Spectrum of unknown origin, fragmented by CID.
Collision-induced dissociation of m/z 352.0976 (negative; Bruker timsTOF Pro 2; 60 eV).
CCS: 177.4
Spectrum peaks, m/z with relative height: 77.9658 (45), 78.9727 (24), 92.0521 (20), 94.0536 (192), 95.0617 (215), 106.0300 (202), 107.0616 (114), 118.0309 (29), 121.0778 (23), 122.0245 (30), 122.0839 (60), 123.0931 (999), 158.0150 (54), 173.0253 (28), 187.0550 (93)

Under [M-H]-, neutral M equals 352.0976 + 1.0073 = 353.1049 Da.
Neutral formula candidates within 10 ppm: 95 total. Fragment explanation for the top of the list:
C15H19N3O5S +0.9 ppm, 100%
C14H17FN5O3P -1.2 ppm, 100%
C17H16N5O2P +2.0 ppm, 98%
C13H21FNO7P +2.6 ppm, 100%
C10H20ClN7O3S +3.4 ppm, 100%
No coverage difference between C15H19N3O5S and C14H17FN5O3P was observed; formula = C15H19N3O5S (+0.9 ppm, RDBE 8).
Sub-formulas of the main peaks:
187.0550 C7H11N2O2S-, loss of C8H7NO3
123.0931 C7H11N2-, loss of C8H7NO5S
122.0245 C6H4NO2-, loss of C9H14N2O3S
107.0616 C6H7N2-, loss of C9H11NO5S
106.0300 C6H4NO-, loss of C9H14N2O4S
95.0617 C5H7N2-, loss of C10H11NO5S
94.0536 C5H6N2-, loss of C10H12NO5S
77.9658 NO2S-, loss of C15H18N2O3
Which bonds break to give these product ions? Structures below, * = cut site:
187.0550 *S(=O)(=O)c1c(C)nn(CC)c1C
123.0931 *c1c(C)nn(CC)c1C
95.0617 *c1c(C)nn(*)c1C
94.0536 *c1c(C)nn(*)c1C
These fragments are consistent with 3-(1-ethyl-3,5-dimethyl-1H-pyrazole-4-sulfonamido)-4-methoxybenzoic acid, C15H19N3O5S (C(=O)(O)c1ccc(OC)c(NS(=O)(=O)c2c(C)nn(CC)c2C)c1).
